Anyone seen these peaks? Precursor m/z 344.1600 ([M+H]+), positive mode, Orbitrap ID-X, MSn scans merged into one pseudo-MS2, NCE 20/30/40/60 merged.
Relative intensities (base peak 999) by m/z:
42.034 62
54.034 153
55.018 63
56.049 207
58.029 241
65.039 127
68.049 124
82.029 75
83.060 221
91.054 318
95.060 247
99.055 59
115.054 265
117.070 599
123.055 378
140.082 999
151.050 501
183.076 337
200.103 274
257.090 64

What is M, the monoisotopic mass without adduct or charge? 343.1532
Ion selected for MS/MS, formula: C18H22N3O4+
Fragment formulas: 200.103 C8H14N3O3+, 183.076 C8H11N2O3+, 151.050 C7H7N2O2+, 140.082 C6H10N3O+, 123.055 C6H7N2O+, 117.070 C9H9+, 115.054 C9H7+, 91.054 C7H7+
Write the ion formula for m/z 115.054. C9H7+
The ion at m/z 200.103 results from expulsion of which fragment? C10H8O
Informative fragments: 91.054 = benzyl/tropylium
Chemical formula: C18H21N3O4
Q: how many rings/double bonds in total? 10
Connectivity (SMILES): COC(=O)C(Cc1c[nH]n(C)c1=O)NC(=O)C1Cc2ccccc2C1
